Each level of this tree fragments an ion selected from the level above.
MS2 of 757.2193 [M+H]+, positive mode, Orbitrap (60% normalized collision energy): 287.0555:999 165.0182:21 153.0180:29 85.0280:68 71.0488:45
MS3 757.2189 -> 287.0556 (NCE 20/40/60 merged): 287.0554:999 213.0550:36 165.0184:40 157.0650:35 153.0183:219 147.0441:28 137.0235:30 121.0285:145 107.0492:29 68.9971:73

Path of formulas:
C33H41O20+ -(C18H30O14)-> C15H11O6+
1. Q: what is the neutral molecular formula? C33H40O20
2. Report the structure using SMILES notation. CC1OC(OC2C(Oc3c(-c4ccc(O)cc4)oc4cc(OC5OC(CO)C(O)C(O)C5O)cc(O)c4c3=O)OC(CO)C(O)C2O)C(O)C(O)C1O
3. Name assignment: Kaempferol 3-O-neohesperidoside 7-O-glucoside
